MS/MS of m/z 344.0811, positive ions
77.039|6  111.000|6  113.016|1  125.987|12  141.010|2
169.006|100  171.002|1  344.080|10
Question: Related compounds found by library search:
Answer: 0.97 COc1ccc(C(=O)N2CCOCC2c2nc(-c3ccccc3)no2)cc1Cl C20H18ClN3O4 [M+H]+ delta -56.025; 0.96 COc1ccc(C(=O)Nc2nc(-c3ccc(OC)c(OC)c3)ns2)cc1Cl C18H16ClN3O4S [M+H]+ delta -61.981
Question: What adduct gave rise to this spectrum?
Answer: [M+H]+
Question: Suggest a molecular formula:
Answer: C17H14ClN3O3
Question: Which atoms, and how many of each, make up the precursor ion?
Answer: C17H15ClN3O3+
Question: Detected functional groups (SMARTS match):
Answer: ester; methoxy; benzene ring; pyrimidine; aryl chloride
Question: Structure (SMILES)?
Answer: COc1ccc(C(=O)OCc2nc(N)c3ccccc3n2)c(Cl)c1
Question: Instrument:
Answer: Bruker timsTOF Pro 2
Question: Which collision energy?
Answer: 20/40/60 eV combined
Question: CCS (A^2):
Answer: 178.7
